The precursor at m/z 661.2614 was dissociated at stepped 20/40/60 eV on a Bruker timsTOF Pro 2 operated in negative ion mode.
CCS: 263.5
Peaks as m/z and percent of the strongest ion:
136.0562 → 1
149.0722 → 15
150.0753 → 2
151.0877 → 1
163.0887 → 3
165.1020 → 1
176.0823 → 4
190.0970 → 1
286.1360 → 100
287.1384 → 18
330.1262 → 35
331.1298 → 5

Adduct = [2M-H]-
Neutral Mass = 331.1332
Fragments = 330.1262 C17H17FN3O3-; 286.1360 C16H17FN3O-; 176.0823 C9H10N3O-; 149.0722 C8H9N2O-
Formula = C17H18FN3O3
Groups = carboxylic acid; methoxy; tertiary amine; benzene ring; pyrimidine; aryl fluoride
Smiles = COCc1ncc2c(n1)CCN(C(C(=O)O)c1ccc(F)cc1)C2
